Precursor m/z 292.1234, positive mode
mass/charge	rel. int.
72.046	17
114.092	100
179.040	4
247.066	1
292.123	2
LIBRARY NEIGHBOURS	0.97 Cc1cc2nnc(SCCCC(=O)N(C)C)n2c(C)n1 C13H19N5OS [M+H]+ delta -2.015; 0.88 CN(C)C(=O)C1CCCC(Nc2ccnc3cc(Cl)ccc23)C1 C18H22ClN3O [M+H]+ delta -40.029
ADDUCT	[M+H]+
NEUTRAL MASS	291.1154
CANDIDATE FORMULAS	C13H17N5OS (+2.6 ppm), C18H14FN3 (-3.6 ppm), C9H17N5O6 (-6.0 ppm), C15H15F2N3O (-7.5 ppm); 26 CHNOPSFCl formulas within 10 ppm
FORMULA	C13H17N5OS
SMILES	CN(C)C(=O)CCCSc1n[nH]c(-c2cccnc2)n1
INSTRUMENT	Bruker timsTOF Pro 2
COLLISION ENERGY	20/40/60 eV combined
CCS	174.4
